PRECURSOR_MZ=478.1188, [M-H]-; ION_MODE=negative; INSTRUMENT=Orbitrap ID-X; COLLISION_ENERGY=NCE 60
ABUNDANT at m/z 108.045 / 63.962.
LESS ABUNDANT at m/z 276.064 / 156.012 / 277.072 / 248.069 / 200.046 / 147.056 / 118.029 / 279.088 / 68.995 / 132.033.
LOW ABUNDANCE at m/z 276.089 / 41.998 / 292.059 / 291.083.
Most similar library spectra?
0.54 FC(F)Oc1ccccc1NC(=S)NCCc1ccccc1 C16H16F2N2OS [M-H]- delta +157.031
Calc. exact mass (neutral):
479.1263
What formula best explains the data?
C23H21N5O5S
Give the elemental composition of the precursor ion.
C23H20N5O5S-
Assign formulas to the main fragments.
277.072 C15H9N4O2-; 156.012 C6H6NO2S-; 63.962 O2S-
Identify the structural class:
Organoheterocyclic compounds > Diazines > Pyrimidines and pyrimidine derivatives
Name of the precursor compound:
Avosentan
Structure, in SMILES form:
COc1ccccc1Oc1c(NS(=O)(=O)c2ccc(C)cn2)nc(-c2ccncc2)nc1OC
